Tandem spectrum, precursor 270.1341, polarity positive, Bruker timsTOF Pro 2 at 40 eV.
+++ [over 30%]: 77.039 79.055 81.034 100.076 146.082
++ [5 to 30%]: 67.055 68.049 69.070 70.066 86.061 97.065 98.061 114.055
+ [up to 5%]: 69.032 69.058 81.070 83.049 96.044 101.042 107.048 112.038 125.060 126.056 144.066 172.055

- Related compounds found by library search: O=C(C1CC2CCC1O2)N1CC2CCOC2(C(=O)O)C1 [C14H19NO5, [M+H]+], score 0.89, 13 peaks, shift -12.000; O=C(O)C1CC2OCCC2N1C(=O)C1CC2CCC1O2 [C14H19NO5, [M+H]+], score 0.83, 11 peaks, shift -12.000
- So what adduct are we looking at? [M+H]+
- Formula: C13H19NO5
- Compound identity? 3-methoxy-1-{7-oxabicyclo[2.2.1]heptane-2-carbonyl}pyrrolidine-3-carboxylic acid
- Structure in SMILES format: COC1(C(=O)O)CCN(C(=O)C2CC3CCC2O3)C1
